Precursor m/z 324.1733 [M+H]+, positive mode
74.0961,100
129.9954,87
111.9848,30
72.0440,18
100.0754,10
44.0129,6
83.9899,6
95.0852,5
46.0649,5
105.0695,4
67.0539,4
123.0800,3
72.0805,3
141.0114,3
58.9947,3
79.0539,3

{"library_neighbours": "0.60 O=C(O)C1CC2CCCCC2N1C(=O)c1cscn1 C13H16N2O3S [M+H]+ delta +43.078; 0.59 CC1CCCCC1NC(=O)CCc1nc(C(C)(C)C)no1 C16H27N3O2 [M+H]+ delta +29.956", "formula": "C16H25N3O2S", "smiles": "CCN(CC)C(=O)CCC1CCN(C(=O)c2ccsn2)CC1", "instrument": "Orbitrap ID-X", "collision_energy": "60% (normalized)"}
